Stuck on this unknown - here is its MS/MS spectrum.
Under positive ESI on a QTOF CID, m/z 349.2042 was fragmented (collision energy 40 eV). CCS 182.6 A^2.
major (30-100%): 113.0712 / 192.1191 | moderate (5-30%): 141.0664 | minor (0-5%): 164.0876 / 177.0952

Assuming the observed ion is [M+H]+, M is 349.2042 - 1.0073 = 348.1969 Da.
Mass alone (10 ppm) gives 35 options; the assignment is C18H25FN4O2, error +2.2 ppm, RDBE 8.
Explaining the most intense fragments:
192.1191 C12H15FN+, loss of C6H11N3O2
177.0952 C11H12FN+, loss of C7H14N3O2
164.0876 C10H11FN+, loss of C8H15N3O2
141.0664 C6H9N2O2+, loss of C12H17FN2
113.0712 C5H9N2O+, loss of C13H17FN2O
Pieces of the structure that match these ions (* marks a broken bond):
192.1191 *C1CCCN(c2ccc(F)cc2C)C1
177.0952 *c1cc(F)ccc1N1CCCC(*)C1
141.0664 *C(=O)CN1CCCNC1=O
113.0712 *CN1CCCNC1=O
The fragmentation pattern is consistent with Cc1cc(F)ccc1N1CCCC(NC(=O)CN2CCCNC2=O)C1, formula C18H25FN4O2.
